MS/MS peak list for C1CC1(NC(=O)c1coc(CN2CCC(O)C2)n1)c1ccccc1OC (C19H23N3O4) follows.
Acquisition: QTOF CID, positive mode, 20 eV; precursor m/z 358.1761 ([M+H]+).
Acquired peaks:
Minor (≤ 5 %) at m/z 194.0935 [C9H12N3O2+], 210.0883 [C9H12N3O3+].
Moderate (5–30 %) at m/z 91.0548 [C7H7+], 119.0859 [C9H11+], 212.1035 [C9H14N3O3+], 340.1657 [C19H22N3O3+].
Major (> 30 %) at m/z 100.0764 [C5H10NO+], 147.0811 [C10H11O+], 358.1772 [C19H24N3O4+].
CCS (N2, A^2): 190.4
